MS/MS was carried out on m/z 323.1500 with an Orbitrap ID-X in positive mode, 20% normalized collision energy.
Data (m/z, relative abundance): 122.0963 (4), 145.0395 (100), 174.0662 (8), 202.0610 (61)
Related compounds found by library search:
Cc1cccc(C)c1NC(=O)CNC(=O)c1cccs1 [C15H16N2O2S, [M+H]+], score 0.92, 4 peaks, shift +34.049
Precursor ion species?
[M+H]+
Formula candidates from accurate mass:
C10H19F5N4O2 (-0.3 ppm), C18H26OS2 (+0.7 ppm), C18H18N4O2 (-0.8 ppm); 20 CHNOPSFCl formulas within 5 ppm
What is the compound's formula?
C18H18N4O2
Identify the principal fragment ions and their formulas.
202.0610 C10H8N3O2+; 174.0662 C9H8N3O+; 145.0395 C8H5N2O+; 122.0963 C8H12N+
The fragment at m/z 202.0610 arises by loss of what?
C8H11N
Assigned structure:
Cc1cccc(C)c1NC(=O)CNC(=O)c1ccc2[nH]ncc2c1
